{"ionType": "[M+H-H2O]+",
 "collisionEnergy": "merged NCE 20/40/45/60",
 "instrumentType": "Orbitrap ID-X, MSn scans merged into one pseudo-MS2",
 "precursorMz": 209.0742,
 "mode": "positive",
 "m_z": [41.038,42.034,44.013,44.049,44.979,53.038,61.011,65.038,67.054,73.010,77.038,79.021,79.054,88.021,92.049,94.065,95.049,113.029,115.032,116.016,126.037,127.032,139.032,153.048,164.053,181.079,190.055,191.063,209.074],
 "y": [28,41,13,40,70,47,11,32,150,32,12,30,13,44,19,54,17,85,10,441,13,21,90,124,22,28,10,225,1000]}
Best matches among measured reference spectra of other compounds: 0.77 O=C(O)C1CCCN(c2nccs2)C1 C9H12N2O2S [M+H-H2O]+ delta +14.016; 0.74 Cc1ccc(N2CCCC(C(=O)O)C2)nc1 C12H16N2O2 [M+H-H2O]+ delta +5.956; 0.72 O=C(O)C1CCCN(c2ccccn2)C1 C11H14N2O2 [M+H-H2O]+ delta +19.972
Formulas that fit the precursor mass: C10H14N2O2S (-0.5 ppm), C9H16ClFO3 (+1.3 ppm), C5H15ClN6S (+3.3 ppm), C7H12F2N2O4 (+4.3 ppm); 8 CHNOPSFCl formulas within 5 ppm
State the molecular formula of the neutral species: C10H14N2O2S
Translate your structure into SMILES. Cc1csc(N2CCCC(C(=O)O)C2)n1
What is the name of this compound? 1-(4-methyl-1,3-thiazol-2-yl)piperidine-3-carboxylic acid
